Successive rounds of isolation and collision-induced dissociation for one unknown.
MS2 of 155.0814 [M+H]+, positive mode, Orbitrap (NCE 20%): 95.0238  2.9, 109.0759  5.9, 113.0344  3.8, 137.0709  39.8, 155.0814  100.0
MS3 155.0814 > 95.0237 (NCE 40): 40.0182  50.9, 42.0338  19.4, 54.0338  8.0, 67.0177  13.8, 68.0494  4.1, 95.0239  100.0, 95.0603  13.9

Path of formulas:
C7H11N2O2+ -(C3H8O)-> C4H3N2O+
- What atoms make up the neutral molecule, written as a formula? C7H10N2O2
- Structure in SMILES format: CCc1cc(C(=O)O)nn1C
